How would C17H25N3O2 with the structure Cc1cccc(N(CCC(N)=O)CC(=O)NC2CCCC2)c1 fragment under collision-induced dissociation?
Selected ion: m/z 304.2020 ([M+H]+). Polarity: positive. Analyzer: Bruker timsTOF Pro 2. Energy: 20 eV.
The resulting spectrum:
98.097/39 C6H12N+
120.082/33 C8H10N+
134.098/26 C9H12N+
174.092/36 C11H12NO+
191.119/230 C11H15N2O+
202.087/28 C12H12NO2+
233.166/96 C14H21N2O+
245.166/999 C15H21N2O+
287.176/40 C17H23N2O2+
304.202/170 C17H26N3O2+
